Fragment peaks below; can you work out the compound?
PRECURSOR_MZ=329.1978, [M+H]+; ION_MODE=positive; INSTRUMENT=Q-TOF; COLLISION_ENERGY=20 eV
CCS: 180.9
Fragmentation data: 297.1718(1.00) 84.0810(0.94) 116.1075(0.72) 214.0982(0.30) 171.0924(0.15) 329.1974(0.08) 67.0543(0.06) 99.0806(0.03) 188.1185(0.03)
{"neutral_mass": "328.1899", "precursor_ion": "C18H25N4O2+", "fragments": "297.1718 C17H21N4O+; 214.0982 C12H12N3O+; 171.0924 C11H11N2+; 116.1075 C6H14NO+; 84.0810 C5H10N+; 67.0543 C5H7+", "neutral_losses": "CH4O (methanol) to 297.1718", "formula": "C18H24N4O2", "rdbe": "9", "groups": "methoxy, urea, benzene ring, pyrazole", "smiles": "c1(CNC(=O)NCC2(OC)CCC2)cccc(-c2cnn(C)c2)c1"}
